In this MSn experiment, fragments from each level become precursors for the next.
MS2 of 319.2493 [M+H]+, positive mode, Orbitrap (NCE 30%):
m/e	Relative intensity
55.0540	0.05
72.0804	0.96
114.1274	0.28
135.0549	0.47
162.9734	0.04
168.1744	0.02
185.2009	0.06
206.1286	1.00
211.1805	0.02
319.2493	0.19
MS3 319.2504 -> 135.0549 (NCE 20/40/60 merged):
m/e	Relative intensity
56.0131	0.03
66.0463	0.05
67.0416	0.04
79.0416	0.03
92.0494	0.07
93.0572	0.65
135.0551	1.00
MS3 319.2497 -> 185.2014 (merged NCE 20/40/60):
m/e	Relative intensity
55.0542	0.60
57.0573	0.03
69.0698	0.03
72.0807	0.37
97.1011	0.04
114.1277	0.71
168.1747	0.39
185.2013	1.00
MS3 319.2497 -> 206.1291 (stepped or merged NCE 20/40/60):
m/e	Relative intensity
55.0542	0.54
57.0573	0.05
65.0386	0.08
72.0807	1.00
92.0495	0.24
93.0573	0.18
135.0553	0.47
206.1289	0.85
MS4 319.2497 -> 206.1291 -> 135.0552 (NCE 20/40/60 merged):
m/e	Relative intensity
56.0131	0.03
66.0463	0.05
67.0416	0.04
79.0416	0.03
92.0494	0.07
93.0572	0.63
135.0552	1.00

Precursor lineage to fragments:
C18H31N4O+ -(C11H24N2)-> C7H7N2O+
C18H31N4O+ -(C7H6N2O)-> C11H25N2+
C18H31N4O+ -(C7H15N)-> C11H16N3O+ -(C4H9N)-> C7H7N2O+
Formula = C18H30N4O
Smiles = CC1CC(C)CN(C(C)(C)CNC(=O)NCc2cccnc2)C1
